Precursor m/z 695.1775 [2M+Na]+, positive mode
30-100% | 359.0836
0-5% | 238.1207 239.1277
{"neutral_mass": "336.0944", "formula": "C16H17FN2O3S", "fragments": "359.0836 C16H17FN2NaO3S+", "smiles": "CC1CCN(C(=O)c2cc(F)cc3cccnc23)CCS1(=O)=O", "instrument": "Bruker timsTOF Pro 2", "collision_energy": "60 eV", "ccs": "239.4"}
